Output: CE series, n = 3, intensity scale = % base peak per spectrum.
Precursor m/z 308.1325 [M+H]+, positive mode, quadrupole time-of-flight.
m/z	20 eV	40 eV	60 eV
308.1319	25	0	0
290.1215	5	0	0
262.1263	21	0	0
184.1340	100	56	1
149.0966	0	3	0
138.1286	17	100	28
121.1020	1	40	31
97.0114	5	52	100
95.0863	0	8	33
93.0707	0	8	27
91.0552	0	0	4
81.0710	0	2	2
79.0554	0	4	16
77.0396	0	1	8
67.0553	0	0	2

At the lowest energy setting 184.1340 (C10H18NO2+) is the base peak; at the highest, 97.0114 (C5H5S+) is.
Which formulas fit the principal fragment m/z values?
262.1263 C15H20NOS+, 184.1340 C10H18NO2+, 138.1286 C9H16N+, 121.1020 C9H13+, 97.0114 C5H5S+, 95.0863 C7H11+, 93.0707 C7H9+, 79.0554 C6H7+
What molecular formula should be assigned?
C16H21NO3S
Can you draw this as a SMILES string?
O=C(O)C1CCC2CCCCC2N1C(=O)Cc1ccsc1
